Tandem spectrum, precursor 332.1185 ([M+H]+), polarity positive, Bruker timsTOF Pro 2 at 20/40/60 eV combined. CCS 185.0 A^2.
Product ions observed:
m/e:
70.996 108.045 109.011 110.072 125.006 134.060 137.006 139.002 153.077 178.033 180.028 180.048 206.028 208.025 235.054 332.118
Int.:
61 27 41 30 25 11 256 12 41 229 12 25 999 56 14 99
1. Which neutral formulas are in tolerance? C9H23Cl2N7S (-0.1 ppm), C15H17N5O2S (+2.8 ppm), C11H22FNO7S (+3.4 ppm), C11H23ClFN3O3S (-6.2 ppm), C20H17N3S (-9.3 ppm); 59 CHNOPSFCl formulas within 10 ppm
2. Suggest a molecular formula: C15H17N5O2S
3. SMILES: CCn1cnnc1CNC(=O)c1sc(-c2ccc(C)o2)nc1C
